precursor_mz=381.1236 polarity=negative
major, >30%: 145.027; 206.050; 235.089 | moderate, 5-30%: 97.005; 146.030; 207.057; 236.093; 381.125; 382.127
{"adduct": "[M-H]-", "candidate_formulas": "C19H18F4N2O2 (+1.1 ppm), C18H32Cl2S2 (-3.6 ppm), C22H15FN6 (-8.8 ppm); 130 CHNOPSFCl formulas within 10 ppm", "formula": "C19H18F4N2O2", "fragments": "235.089 C12H12FN2O2-; 206.050 C10H7FN2O2-; 145.027 C7H4F3-", "rdbe": "10", "smiles": "CCN(CC(=O)NCc1ccc(F)cc1)C(=O)c1ccccc1C(F)(F)F", "name": "2-{N-ethyl-1-[2-(trifluoromethyl)phenyl]formamido}-N-[(4-fluorophenyl)methyl]acetamide", "instrument": "Bruker timsTOF Pro 2", "collision_energy": "stepped 20/40/60 eV", "ccs": "184.1"}
